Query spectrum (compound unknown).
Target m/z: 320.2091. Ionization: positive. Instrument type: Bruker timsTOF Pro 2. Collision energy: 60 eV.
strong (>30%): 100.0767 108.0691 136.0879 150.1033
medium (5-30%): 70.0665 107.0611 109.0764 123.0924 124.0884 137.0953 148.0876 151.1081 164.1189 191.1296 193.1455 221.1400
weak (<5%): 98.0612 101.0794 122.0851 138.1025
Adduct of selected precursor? [M+H]+. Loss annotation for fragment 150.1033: C8H14N2O2. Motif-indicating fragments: 100.0767 = methylene-morpholinium. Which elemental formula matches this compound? C16H25N5O2. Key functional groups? amide, tertiary amine, piperazine, morpholine, pyrimidine. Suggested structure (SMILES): Cc1cc(N2CCN(C(=O)CN3CCOCC3)CC2)nc(C)n1.
